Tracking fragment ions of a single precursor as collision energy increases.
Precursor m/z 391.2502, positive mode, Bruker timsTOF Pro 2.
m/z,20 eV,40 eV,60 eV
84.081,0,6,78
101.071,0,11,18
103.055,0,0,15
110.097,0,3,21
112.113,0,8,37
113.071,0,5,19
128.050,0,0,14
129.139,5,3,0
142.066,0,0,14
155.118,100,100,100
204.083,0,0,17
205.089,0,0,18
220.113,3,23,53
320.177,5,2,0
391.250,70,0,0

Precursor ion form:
[M+H]+
Main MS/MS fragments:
220.113 C16H14N+; 205.089 C15H11N+; 204.083 C15H10N+; 155.118 C8H15N2O+; 142.066 C10H8N+; 128.050 C9H6N+; 113.071 C5H9N2O+; 112.113 C7H14N+
Q: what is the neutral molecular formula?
C24H30N4O
Structure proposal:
O=C(NCCCN1CCCC1)NCC(c1ccccc1)c1c[nH]c2ccccc12
